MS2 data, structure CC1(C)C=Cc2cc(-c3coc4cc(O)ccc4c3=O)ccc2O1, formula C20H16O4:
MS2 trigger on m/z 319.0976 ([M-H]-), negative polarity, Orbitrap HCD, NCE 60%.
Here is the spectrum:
strong (>30%): 289.050 303.065
medium (5-30%): 91.019 132.022 135.009 153.019 161.025 167.050 261.055 275.071 277.050 301.086
weak (<5%): 109.030 181.066 183.082 247.076 259.076 304.073 317.081 319.097
